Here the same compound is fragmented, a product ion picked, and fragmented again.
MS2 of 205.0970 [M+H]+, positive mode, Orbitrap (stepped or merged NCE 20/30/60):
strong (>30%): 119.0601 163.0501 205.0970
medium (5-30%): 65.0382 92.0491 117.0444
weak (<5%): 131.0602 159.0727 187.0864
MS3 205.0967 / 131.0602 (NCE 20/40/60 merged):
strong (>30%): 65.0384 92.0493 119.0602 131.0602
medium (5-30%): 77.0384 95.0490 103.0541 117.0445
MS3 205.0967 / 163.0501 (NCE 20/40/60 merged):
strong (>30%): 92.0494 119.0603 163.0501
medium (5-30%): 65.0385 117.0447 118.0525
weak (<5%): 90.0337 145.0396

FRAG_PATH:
C11H13N2O2+, minus C3H6O2 gives C8H7N2+
C11H13N2O2+, minus C3H6 gives C8H7N2O2+
Q: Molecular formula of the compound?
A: C11H12N2O2
Q: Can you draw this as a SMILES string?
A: CC(C)n1cnc2cc(C(=O)O)ccc21
